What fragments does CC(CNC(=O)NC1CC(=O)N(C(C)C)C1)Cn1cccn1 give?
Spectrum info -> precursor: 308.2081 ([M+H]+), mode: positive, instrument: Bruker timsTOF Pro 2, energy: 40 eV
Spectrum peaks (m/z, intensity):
strong (>30%): 123.092 126.092 166.098
medium (5-30%): 69.045 81.045 84.044 143.118
